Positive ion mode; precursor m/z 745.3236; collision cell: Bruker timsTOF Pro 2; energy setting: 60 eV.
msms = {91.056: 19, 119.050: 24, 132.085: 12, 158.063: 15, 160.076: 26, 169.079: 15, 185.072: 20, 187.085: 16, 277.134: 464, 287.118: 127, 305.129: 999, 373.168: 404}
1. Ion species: [2M+H]+
2. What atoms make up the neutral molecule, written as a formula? C22H20N4O2
3. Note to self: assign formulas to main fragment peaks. 373.168 C22H21N4O2+, 305.129 C19H17N2O2+, 277.134 C18H17N2O+
4. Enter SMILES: O=C(c1ccc(Cn2ccnc2)cc1)N1CCC2(C1)C(=O)Nc1ccccc12
